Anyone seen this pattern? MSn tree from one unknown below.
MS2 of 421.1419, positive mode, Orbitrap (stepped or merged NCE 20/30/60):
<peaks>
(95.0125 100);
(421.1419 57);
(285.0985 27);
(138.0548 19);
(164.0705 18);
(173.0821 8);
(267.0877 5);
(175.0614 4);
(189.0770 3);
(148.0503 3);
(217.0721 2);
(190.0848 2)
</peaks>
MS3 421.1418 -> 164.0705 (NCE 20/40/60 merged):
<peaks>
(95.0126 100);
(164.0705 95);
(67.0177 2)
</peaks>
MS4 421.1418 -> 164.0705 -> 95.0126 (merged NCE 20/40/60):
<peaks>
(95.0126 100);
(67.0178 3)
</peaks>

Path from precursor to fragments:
C21H18FN6O3+ -(C12H8FN5O)-> C9H10NO2+ -(C4H7N)-> C5H3O2+
Q: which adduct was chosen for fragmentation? [M+H]+. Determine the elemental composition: C21H17FN6O3. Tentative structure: O=C(c1ccco1)N1CCN(c2ncncc2-c2nc(-c3ccccc3F)no2)CC1.
